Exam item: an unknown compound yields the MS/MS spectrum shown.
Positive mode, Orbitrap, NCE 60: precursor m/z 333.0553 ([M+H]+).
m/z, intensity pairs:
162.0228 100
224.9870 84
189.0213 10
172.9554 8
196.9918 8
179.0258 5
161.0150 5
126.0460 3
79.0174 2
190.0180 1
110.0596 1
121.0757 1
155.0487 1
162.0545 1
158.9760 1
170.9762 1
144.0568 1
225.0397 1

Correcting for [M+H]+, the parent compound comes out at 333.0553 - 1.0073 = 332.0480 Da.
At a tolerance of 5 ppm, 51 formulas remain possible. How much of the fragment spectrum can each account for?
C16H14ClN2O2P -0.4 ppm, 100%
C17H14Cl2N2O -0.9 ppm, 100%
C11H11F2N4O4P -1.7 ppm, 100%
C12H11ClF2N4O3 -2.3 ppm, 100%
C13H15ClFN2O3P -3.8 ppm, 100%
Fragment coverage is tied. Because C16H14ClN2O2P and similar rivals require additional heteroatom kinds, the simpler C17H14Cl2N2O is chosen (-0.9 ppm; RDBE 11).
Which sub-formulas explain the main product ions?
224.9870 C11H7Cl2O+, loss of C6H8N2
196.9918 C10H7Cl2+, loss of C7H8N2O
179.0258 C10H8ClO+, loss of C7H7ClN2
162.0228 C10H7Cl+, loss of C7H8ClN2O
161.0150 C10H6Cl+, loss of C7H9ClN2O
Substructure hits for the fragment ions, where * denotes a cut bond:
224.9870 *Cc1ccc(-c2cc(Cl)cc(Cl)c2)o1
Note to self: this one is Clc1cc(Cl)cc(-c2ccc(CNCc3ccccn3)o2)c1, C17H14Cl2N2O.
